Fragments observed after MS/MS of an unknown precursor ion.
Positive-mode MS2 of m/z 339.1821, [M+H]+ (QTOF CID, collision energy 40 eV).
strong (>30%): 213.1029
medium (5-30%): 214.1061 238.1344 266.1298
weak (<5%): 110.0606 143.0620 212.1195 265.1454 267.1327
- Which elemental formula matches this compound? C19H22N4O2
- Tentative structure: CCc1ncc(CNC(=O)c2cc(C(C)C)n(-c3ccccc3)n2)o1
